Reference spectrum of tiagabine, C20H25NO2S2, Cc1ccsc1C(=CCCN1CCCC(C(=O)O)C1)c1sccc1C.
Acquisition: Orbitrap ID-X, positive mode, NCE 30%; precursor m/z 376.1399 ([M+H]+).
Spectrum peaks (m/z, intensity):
247.0612 ... 999 "C14H15S2+", 149.0420 ... 653 "C9H9S+", 111.0263 ... 355, 278.1213 ... 281 "C15H20NO2S+", 168.1020 ... 123, 142.0863 ... 121 "C7H12NO2+", 151.0577 ... 76 "C9H11S+", 376.1400 ... 75 "C20H26NO2S2+", 166.0864 ... 65, 123.0263 ... 63 "C7H7S+", 213.0734 ... 62 "C14H13S+", 125.0420 ... 54 "C7H9S+", 214.0814 ... 49 "C14H14S+", 130.0863 ... 35 "C6H12NO2+", 137.0420 ... 30 "C8H9S+"
